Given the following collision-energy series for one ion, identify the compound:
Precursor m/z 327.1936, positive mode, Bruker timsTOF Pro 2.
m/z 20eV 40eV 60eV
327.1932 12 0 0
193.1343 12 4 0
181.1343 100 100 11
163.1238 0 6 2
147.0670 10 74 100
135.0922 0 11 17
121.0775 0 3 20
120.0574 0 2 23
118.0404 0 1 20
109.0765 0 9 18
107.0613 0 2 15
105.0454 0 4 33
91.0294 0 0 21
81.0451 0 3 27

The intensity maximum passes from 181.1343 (C10H17N2O+) at low energy to 147.0670 (C7H7N4+) at high energy.
Question: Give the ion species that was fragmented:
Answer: [M+H]+
Question: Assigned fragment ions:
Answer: 193.1343 C11H17N2O+; 181.1343 C10H17N2O+; 147.0670 C7H7N4+; 135.0922 C8H11N2+; 121.0775 C7H9N2+; 120.0574 C6H6N3+; 118.0404 C6H4N3+; 109.0765 C6H9N2+
Question: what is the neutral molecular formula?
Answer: C17H22N6O
Question: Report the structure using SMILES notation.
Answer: CCn1nccc1C1OCCCC1CNc1nc(C)cc(C#N)n1
